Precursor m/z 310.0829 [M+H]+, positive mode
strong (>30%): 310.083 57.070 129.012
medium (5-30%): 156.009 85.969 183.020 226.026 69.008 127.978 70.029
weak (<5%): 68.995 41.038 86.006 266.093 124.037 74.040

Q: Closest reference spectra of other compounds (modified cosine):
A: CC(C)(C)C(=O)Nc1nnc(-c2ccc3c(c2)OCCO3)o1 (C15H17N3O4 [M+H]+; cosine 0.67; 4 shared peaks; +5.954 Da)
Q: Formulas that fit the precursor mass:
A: C11H14F3N3O2S (-0.8 ppm), C9H16F4NO4P (+1.0 ppm), C12H18F2NO2PS (-2.5 ppm); 26 CHNOPSFCl formulas within 5 ppm
Q: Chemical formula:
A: C11H14F3N3O2S
Q: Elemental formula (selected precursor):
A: C11H15F3N3O2S+
Q: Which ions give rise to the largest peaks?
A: 129.012 C4H5N2OS+, 85.969 C2NOS+, 57.070 C4H9+
Q: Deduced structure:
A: C12=NC(NC(=O)C(C)(C)C)(C(F)(F)F)C(=O)N1CCS2
Q: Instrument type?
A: Orbitrap ID-X, MSn scans merged into one pseudo-MS2
Q: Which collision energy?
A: merged NCE 20/30/40/60
